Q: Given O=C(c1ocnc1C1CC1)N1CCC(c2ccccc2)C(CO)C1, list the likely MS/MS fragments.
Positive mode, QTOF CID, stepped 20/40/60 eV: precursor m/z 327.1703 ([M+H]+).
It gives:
- strong (30-100%): 327.1713 [C19H23N2O3+], 136.0399 [C7H6NO2+], 108.0448 [C6H6NO+], 309.1605 [C19H21N2O2+], 80.0496 [C5H6N+]
- medium (5-30%): 179.0826 [C9H11N2O2+], 129.0703 [C10H9+], 81.0335 [C5H5O+], 157.1020 [C12H13+], 91.0545 [C7H7+], 117.0700 [C9H9+], 109.0288 [C6H5O2+], 218.1185 [C13H16NO2+], 205.0976 [C11H13N2O2+], 143.0865 [C11H11+], 131.0862 [C10H11+]
CCS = 178.8
